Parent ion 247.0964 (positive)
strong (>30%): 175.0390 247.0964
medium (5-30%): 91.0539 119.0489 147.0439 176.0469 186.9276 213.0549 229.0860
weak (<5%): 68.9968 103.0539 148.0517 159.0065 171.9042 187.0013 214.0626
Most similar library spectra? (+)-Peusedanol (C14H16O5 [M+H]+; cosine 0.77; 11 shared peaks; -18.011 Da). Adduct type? [M+H]+. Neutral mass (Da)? 246.0892. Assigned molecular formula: C14H14O4. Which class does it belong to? Furanocoumarins. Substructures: alcohol; benzene ring. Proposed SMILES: CC(C)(O)C1Cc2cc3ccc(=O)oc3cc2O1. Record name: Nodakenetin. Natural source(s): Angelica gigas, Angelica decursiva, Angelica dahurica, Halosciastrum melanotilingia and others. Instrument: Orbitrap ID-X. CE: NCE 20/45/60 merged.
